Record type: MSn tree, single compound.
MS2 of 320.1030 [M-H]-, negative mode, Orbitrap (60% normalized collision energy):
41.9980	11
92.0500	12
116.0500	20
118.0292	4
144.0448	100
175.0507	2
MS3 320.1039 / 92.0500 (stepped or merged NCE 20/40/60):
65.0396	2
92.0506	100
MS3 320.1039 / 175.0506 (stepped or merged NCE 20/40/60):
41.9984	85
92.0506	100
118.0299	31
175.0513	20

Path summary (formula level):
C18H14N3O3-, minus C12H8N2O3 gives C6H6N-
C18H14N3O3-, minus C9H7NO gives C9H7N2O2-
{"formula": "C18H15N3O3", "smiles": "CNC(=O)c1cccc(NC(=O)c2cc3ccccc3[nH]c2=O)c1"}
